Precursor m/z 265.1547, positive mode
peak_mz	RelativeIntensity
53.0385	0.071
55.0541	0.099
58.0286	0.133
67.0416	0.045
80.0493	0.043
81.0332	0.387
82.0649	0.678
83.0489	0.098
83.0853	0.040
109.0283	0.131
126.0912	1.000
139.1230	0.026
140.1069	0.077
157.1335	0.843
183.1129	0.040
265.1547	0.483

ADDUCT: [M+H]+
NEUTRAL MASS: 264.1474
FORMULA: C14H20N2O3
RDBE: 6
SMILES: CNC(=O)CC1CCN(C(=O)Cc2ccoc2)CC1
INSTRUMENT: Orbitrap ID-X, MSn scans merged into one pseudo-MS2
COLLISION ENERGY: stepped or merged NCE 20/30/40/60
